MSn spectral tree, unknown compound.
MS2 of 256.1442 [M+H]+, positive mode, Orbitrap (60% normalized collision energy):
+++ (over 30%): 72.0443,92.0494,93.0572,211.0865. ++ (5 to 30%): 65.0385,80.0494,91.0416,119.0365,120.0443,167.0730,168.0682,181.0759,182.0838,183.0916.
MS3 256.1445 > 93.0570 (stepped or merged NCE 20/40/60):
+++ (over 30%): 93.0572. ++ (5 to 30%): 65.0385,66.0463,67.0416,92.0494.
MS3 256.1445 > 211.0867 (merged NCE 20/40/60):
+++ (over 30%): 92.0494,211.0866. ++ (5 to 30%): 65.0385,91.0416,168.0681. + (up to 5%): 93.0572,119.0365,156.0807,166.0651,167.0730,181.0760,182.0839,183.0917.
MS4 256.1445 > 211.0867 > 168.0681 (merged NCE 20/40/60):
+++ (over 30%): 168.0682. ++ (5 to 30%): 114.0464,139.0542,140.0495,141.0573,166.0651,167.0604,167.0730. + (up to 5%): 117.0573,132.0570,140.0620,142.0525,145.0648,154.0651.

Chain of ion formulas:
C15H18N3O+ -(C9H11N2O)-> C6H7N+
C15H18N3O+ -(C2H7N)-> C13H11N2O+ -(C2H3O)-> C11H8N2+
Question: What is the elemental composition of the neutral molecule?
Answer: C15H17N3O
Question: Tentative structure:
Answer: CN(C)C(=O)c1ccc(NCc2ccncc2)cc1
Question: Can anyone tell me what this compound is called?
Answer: N,N-dimethyl-4-{[(pyridin-4-yl)methyl]amino}benzamide
